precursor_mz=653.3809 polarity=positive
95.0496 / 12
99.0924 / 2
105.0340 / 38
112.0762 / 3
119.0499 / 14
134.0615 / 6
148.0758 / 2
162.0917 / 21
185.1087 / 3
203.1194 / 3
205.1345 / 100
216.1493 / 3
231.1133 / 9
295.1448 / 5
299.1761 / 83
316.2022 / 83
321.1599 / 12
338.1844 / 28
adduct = [2M+Na]+
neutral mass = 315.1947
formula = C18H25N3O2
groups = amide; primary amine; benzene ring
name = 2-(3-aminocyclobutyl)-1-(4-benzoyl-1,4-diazepan-1-yl)ethan-1-one
smiles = C1CCN(C(=O)CC2CC(N)C2)CCN1C(=O)c1ccccc1
instrument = Bruker timsTOF Pro 2
collision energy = 60 eV
ccs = 251.9
